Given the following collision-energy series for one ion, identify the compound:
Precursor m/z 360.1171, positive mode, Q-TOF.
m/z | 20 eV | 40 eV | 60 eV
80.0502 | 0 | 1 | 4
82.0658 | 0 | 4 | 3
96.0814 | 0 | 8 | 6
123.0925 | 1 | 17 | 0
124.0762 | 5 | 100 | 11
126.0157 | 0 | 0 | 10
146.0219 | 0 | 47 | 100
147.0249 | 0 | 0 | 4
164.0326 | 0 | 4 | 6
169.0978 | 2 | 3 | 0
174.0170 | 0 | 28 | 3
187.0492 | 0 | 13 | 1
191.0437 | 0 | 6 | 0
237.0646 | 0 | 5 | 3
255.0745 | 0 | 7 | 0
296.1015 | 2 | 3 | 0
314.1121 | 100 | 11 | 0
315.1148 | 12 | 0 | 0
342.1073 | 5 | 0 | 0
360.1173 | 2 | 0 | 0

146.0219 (C6H3F3N+) becomes the base peak at high energy, while 314.1121 (C14H15F3N3O2+) holds that role at low energy.
State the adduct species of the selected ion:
[M+H]+
Assign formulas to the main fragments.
314.1121 C14H15F3N3O2+, 187.0492 C10H7N2O2+, 174.0170 C7H3F3NO+, 146.0219 C6H3F3N+, 124.0762 C7H10NO+
Proposed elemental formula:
C15H16F3N3O4
Proposed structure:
CNC(=O)C1CCC(C(=O)O)N(C(=O)c2ccc(C(F)(F)F)cn2)C1
